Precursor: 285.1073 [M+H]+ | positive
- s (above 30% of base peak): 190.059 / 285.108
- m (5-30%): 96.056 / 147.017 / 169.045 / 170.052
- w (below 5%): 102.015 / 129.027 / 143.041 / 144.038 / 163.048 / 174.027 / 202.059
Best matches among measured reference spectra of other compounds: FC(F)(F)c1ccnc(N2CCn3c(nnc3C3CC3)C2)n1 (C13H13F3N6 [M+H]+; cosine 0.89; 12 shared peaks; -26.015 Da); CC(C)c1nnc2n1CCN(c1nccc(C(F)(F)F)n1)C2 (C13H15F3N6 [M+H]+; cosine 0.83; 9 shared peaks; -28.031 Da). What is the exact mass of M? 284.0997. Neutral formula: C11H11F3N6. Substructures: pyrimidine, trifluoromethyl. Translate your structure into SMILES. Cc1nnc2n1CCN(c1nccc(C(F)(F)F)n1)C2. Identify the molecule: 2-{3-methyl-5H,6H,7H,8H-[1,2,4]triazolo[4,3-a]pyrazin-7-yl}-4-(trifluoromethyl)pyrimidine. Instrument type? Bruker timsTOF Pro 2. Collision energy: stepped 20/40/60 eV. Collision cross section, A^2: 161.0.
